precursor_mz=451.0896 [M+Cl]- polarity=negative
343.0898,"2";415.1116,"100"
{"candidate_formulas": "C19H23F3N2OS2 (-0.5 ppm), C21H21FN2O4S (-1.0 ppm), C14H26FN2O7PS (+4.7 ppm); 114 CHNOPSFCl formulas within 5 ppm", "formula": "C21H21FN2O4S", "class": "Organoheterocyclic compounds > Indoles and derivatives > Carbazoles", "name": "Ramatroban", "smiles": "O=C(O)CCn1c2c(c3ccccc31)CC(NS(=O)(=O)c1ccc(F)cc1)CC2", "instrument": "Orbitrap ID-X", "collision_energy": "NCE 15"}
